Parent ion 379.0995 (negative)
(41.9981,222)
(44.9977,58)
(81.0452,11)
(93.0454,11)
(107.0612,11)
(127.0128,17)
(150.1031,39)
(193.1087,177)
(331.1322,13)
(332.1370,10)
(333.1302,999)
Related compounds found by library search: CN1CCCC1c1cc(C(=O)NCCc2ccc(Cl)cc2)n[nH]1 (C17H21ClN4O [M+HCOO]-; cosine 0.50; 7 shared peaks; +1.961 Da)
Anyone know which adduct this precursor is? [M+Cl]-
Give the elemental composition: C17H20N4O2S
Annotate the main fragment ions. 41.9981 CNO-
Hallmark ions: 41.9981 = cyanate
What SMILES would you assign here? C(CNC(=O)c1cc(-c2ccco2)nc2c1cnn2C(C)C)SC
Which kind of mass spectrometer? Orbitrap ID-X
Collision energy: stepped or merged NCE 15/20/60
